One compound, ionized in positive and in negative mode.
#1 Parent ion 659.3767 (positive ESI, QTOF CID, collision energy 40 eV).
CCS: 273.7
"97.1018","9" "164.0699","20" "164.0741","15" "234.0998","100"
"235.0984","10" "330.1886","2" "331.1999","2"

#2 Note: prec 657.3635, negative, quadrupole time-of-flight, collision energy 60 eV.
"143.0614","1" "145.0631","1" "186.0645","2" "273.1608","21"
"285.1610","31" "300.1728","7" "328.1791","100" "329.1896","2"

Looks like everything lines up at 329.1847 from 659.3767 as [2M+H]+, 329.1854 from 657.3635 as [2M-H]- neutral.
Provide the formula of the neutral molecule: C17H23N5O2. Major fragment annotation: from the [2M+H]+ precursor, 234.0998 C10H12N5O2+, 164.0699 C9H10NO2+, 97.1018 C7H13+. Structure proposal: CC1CCCCC1OCC(=O)Nc1ccc(Cc2nnn[nH]2)cc1.
